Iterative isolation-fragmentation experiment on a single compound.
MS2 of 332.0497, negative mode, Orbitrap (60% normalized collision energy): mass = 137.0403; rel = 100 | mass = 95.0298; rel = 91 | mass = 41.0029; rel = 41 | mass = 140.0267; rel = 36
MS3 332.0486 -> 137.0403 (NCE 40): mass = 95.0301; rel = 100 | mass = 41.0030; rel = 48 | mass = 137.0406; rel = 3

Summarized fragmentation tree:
C17H12ClFNO3- -(C9H6ClNO2)-> C8H6FO-
How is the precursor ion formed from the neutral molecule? [M-H]-
Deduce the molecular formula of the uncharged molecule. C17H13ClFNO3
Identity: SEC inhibitor KL-2
Resolved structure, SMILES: Cc1ccc(Cl)cc1NC(=O)C(=O)C=C(O)c1ccc(F)cc1
